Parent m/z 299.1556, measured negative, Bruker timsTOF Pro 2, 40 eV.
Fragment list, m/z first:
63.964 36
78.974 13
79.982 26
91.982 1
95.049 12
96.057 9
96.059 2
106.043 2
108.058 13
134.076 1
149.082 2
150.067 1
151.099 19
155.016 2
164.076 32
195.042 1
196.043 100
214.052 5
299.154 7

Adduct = [M-H]-
Neutral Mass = 300.1620
Precursor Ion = C13H23N4O2S-
Formula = C13H24N4O2S
Smiles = CCC(CC)CS(=O)(=O)NC1CCc2nnc(C)n2C1
